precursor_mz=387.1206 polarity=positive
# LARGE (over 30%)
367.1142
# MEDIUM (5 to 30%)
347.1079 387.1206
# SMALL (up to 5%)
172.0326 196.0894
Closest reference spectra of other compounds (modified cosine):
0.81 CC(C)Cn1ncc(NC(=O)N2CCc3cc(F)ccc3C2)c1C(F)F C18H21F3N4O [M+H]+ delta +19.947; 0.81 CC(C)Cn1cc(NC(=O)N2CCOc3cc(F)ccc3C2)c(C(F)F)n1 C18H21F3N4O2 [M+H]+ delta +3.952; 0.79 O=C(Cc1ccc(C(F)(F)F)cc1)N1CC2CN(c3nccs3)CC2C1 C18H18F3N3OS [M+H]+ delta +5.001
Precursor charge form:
[M+H]+
Q: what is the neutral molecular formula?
C17H18ClF3N4O
Note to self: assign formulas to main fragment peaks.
367.1142 C17H18ClF2N4O+, 347.1079 C17H17ClFN4O+
Detected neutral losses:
FH (hydrogen fluoride) to 367.1142
Which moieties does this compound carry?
urea, benzene ring, piperidine, pyrazole, trifluoromethyl, aryl chloride
What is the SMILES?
Cn1cc(NC(=O)N2CCC(c3cccc(Cl)c3)CC2)c(C(F)(F)F)n1
Identified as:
4-(3-chlorophenyl)-N-[1-methyl-3-(trifluoromethyl)-1H-pyrazol-4-yl]piperidine-1-carboxamide
Instrument:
Bruker timsTOF Pro 2
Collision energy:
20 eV
Collision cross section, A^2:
190.9
